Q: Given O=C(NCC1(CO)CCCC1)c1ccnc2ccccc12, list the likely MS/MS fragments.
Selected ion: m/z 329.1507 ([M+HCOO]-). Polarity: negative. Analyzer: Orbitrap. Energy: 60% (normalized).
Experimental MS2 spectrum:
41.998/16 CNO-,
44.998/59,
97.066/100 C6H9O-,
128.051/74 C9H6N-,
172.041/4
